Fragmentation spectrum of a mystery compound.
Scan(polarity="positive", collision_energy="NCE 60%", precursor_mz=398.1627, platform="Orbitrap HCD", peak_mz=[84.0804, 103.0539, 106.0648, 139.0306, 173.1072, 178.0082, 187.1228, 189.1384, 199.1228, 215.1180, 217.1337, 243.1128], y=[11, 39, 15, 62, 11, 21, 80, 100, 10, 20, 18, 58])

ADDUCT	[M+H]+
FORMULA	C22H24ClN3O2
NAME	N-[2-(4-CHLOROPHENYL)ETHYL]-5-METHYL-6-OXO-5H,6H,6AH,7H,8H,9H,10H-PYRIDO[1,2-A]QUINOXALINE-3-CARBOXAMIDE
SMILES	CN1C(=O)C2CCCCN2c2ccc(C(=O)NCCc3ccc(Cl)cc3)cc21
